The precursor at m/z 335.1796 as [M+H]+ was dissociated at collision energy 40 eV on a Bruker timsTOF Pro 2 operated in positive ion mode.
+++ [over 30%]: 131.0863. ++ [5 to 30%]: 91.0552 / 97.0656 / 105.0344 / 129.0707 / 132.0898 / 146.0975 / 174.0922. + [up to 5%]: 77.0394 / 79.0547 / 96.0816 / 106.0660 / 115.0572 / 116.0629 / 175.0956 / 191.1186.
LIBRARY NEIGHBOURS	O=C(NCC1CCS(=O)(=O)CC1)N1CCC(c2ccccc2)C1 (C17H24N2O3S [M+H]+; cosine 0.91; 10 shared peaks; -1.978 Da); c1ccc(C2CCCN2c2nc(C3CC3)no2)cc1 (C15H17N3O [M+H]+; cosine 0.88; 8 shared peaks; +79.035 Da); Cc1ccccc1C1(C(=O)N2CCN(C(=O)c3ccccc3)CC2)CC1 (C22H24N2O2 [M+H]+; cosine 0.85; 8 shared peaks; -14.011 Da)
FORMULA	C18H26N2O2S
FRAGMENTS	174.0922 C11H12NO+; 131.0863 C10H11+; 129.0707 C10H9+; 97.0656 C6H9O+; 91.0552 C7H7+
SMILES	CSC1(CNC(=O)N2CCCC2c2ccccc2)CCOCC1
